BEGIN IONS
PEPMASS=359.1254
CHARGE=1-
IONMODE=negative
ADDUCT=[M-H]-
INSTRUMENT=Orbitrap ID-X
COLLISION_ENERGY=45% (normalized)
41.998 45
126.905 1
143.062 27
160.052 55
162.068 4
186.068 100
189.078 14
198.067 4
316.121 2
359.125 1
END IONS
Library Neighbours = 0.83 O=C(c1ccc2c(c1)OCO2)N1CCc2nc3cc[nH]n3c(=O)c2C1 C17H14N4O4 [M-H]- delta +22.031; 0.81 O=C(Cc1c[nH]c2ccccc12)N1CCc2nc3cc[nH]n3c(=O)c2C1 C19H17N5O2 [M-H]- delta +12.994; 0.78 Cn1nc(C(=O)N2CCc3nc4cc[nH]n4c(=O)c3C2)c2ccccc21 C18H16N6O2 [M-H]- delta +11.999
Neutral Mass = 360.1335
Formula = C19H16N6O2
Smiles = O=C(c1cc(-c2ccccc2)n[nH]1)N1CCc2nc3cc[nH]n3c(=O)c2C1
